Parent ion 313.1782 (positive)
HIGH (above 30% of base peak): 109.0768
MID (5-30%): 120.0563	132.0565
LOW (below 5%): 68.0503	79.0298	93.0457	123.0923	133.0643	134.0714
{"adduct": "[M+H]+", "candidate_formulas": "C15H24F4O2 (-1.0 ppm), C13H29FN2OS2 (+1.2 ppm), C13H29O6P (+2.4 ppm), C16H20N6O (+3.4 ppm), C13H30ClN2O2P (-7.7 ppm); 30 CHNOPSFCl formulas within 10 ppm", "formula": "C16H20N6O", "precursor_ion": "C16H21N6O+", "name": "3-(3,5-dimethyl-1H-pyrazol-4-yl)-4-({imidazo[1,2-a]pyrazin-3-yl}methyl)morpholine", "smiles": "Cc1n[nH]c(C)c1C1COCCN1Cc1cnc2cnccn12", "instrument": "Bruker timsTOF Pro 2", "collision_energy": "60 eV", "ccs": "169.4"}
